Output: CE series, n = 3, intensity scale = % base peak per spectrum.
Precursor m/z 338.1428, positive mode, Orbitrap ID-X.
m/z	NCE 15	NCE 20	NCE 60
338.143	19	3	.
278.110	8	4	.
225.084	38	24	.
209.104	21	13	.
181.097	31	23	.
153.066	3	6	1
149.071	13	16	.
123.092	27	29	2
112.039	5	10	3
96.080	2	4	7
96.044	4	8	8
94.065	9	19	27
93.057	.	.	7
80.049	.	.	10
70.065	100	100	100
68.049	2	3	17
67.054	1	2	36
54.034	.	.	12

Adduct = [M+H]+
Fragments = 225.084 C11H11F2N2O+; 209.104 C9H13N4O2+; 149.071 C8H9N2O+; 70.065 C4H8N+; 68.049 C4H6N+; 54.034 C3H4N+
Formula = C15H17F2N5O2
Smiles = c1cc(F)c(NC(=O)N2CCC(n3cc(COC)nn3)C2)c(F)c1
